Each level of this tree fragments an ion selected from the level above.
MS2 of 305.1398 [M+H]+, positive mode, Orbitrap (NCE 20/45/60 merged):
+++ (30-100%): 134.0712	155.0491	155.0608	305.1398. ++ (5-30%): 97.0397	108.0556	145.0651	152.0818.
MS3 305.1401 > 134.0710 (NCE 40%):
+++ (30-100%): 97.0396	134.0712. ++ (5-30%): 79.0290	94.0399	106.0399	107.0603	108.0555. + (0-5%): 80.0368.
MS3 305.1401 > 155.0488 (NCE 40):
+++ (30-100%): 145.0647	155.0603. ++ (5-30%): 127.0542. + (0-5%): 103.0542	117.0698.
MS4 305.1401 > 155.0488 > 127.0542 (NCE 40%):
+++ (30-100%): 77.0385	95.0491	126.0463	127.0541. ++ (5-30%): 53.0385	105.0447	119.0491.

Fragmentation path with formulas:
C18H17N4O+ -(C11H9NO)-> C7H8N3+
C18H17N4O+ -(C7H10N4)-> C11H7O+ -(CO)-> C10H7+
Question: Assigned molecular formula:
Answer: C18H16N4O
Question: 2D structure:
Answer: O=C(c1cccc2ccccc12)N1CC(Nc2ncccn2)C1
